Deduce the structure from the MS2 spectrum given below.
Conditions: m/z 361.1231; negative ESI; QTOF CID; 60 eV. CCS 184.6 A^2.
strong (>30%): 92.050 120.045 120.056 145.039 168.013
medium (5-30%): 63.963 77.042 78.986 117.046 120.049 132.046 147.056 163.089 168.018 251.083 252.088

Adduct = [M-H]-
Formula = C18H22N2O4S
Smiles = COc1ccc(C)cc1CN(C)C(=O)c1ccccc1NS(C)(=O)=O
